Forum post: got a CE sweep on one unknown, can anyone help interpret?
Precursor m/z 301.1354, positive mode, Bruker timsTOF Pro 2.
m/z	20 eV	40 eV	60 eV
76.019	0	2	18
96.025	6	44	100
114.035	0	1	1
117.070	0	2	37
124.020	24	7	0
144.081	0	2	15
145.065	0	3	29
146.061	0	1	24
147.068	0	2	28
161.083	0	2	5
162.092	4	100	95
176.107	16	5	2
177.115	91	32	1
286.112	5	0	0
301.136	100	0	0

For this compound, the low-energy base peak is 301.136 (C17H18FN2O2+) and the high-energy base peak is 96.025 (C5H3FN+).
Adduct	[M+H]+
Fragments	177.115 C11H15NO+, 176.107 C11H14NO+, 147.068 C9H9NO+, 145.065 C10H9O+, 144.081 C10H10N+, 124.020 C6H3FNO+, 117.070 C9H9+, 96.025 C5H3FN+
Formula	C17H17FN2O2
Smiles	COc1ccc(C)c2c1N(C(=O)c1ccc(F)cn1)CCC2
